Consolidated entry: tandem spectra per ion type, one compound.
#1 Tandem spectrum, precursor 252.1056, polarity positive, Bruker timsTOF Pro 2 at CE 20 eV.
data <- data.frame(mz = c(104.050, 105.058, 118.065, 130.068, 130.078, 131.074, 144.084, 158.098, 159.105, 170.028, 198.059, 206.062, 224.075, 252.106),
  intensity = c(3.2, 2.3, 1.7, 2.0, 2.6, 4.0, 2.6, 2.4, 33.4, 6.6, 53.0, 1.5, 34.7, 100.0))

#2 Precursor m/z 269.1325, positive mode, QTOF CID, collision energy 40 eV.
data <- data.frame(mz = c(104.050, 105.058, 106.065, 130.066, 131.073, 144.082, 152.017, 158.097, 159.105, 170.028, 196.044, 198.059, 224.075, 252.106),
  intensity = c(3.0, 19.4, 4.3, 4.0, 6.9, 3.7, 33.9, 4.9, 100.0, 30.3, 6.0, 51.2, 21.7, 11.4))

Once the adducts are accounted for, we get 268.1249 from 252.1056 as [M+H-NH3]+; 268.1252 from 269.1325 as [M+H]+.
Formula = C13H20N2O2S
Fragments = from the [M+H-NH3]+ precursor, 224.075 C11H14NO2S+; 198.059 C9H12NO2S+; 170.028 C7H8NO2S+; 159.105 C11H13N+; 131.074 C9H9N+
Smiles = CCS(=O)(=O)c1ccc(N2CCC(N)CC2)cc1
